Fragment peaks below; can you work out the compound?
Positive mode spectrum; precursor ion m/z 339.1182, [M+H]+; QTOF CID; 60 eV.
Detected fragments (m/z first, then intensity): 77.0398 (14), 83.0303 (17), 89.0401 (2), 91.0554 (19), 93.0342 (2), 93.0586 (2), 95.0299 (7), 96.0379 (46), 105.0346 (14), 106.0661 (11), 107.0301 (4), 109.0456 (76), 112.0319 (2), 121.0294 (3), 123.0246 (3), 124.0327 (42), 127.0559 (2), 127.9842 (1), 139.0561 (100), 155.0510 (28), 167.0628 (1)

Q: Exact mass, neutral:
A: 338.1100
Q: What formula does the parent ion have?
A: C16H20FN2O3S+
Q: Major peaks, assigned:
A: 139.0561 C8H8FO+, 109.0456 C7H6F+, 96.0379 C6H5F+
Q: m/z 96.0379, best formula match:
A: C6H5F+
Q: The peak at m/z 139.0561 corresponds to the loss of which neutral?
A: C8H12N2O2S
Q: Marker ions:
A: 109.0456 = fluorobenzyl
Q: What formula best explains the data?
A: C16H19FN2O3S
Q: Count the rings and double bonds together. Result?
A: 8
Q: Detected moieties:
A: methoxy, sulfonamide, benzene ring, pyridine, aryl fluoride
Q: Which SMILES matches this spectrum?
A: C(Cc1ccncc1)N(C)S(=O)(=O)c1ccc(OC)c(F)c1C
